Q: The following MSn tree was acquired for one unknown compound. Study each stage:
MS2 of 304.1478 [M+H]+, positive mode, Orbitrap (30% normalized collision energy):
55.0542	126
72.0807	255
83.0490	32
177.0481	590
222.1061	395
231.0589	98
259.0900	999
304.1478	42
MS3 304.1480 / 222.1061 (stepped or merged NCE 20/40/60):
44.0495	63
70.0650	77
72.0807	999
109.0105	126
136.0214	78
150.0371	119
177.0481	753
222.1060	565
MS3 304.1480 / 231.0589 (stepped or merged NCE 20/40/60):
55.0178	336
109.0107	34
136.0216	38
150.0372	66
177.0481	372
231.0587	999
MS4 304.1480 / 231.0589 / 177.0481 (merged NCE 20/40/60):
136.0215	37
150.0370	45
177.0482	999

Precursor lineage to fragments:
C16H22N3OS+, minus C5H6O gives C11H16N3S+
C16H22N3OS+, minus C4H11N gives C12H11N2OS+, minus C3H2O gives C9H9N2S+
FORMULA: C16H21N3OS
SMILES: CN(C)CCN(C(=O)C1CCC1)c1nc2ccccc2s1
